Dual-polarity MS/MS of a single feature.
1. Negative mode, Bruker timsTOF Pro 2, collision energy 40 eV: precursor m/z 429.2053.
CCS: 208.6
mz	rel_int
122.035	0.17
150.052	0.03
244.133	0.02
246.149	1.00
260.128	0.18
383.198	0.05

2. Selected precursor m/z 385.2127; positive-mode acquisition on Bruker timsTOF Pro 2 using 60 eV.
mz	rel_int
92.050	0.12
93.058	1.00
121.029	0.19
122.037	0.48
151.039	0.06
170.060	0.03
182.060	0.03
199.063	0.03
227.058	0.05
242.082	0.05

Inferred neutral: 384.2071 from 429.2053 as [M+HCOO]-; 384.2054 from 385.2127 as [M+H]+
formula	C22H28N2O4
fragments	from the [M+HCOO]- precursor, 383.198 C22H27N2O4-, 260.128 C15H18NO3-, 246.149 C15H20NO2-
smiles	c1cnccc1COc1cc(C(=O)NCC2(OC)CCCCC2)ccc1OC
